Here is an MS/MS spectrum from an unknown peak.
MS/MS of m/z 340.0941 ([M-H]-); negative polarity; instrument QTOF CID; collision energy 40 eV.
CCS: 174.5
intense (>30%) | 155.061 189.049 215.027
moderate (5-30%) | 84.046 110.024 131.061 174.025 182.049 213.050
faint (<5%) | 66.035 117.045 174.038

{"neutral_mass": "341.1010", "precursor_ion": "C15H16F2N3O2S-", "fragments": "189.049 C10H9N2S-; 174.038 C10H8NS-; 110.024 C5H4NO2-; 84.046 C4H6NO-; 66.035 C4H4N-", "formula": "C15H17F2N3O2S", "rdbe": "8", "groups": "alcohol, urea, pyridine, thiophene", "smiles": "Cc1ccc(-c2ncccc2NC(=O)N(CCO)CC(F)F)s1"}
